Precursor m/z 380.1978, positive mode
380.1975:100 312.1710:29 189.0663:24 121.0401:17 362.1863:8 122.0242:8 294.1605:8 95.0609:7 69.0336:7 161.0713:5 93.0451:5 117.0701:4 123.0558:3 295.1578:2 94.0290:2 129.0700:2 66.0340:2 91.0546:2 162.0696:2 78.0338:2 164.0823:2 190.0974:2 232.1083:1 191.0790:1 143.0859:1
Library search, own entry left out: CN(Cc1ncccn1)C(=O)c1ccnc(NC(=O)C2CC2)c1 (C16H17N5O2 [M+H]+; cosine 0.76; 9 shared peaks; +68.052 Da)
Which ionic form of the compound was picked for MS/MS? [M+H]+
Neutral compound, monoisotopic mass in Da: 379.1896
Formula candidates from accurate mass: C22H25N3O3 (+2.5 ppm), C16H27F2N3O5 (-3.6 ppm), C12H26ClF4N7 (+8.1 ppm); 56 CHNOPSFCl formulas within 10 ppm
Proposed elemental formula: C22H25N3O3
What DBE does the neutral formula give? 12
Key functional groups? amide, alcohol, benzene ring, pyridine, piperidine
Output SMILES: O=C(Nc1cc(C(=O)N2CCC(c3ccccc3)C(CO)C2)ccn1)C1CC1
Which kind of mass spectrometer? Bruker timsTOF Pro 2
Which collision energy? 20/40/60 eV combined
CCS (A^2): 199.4
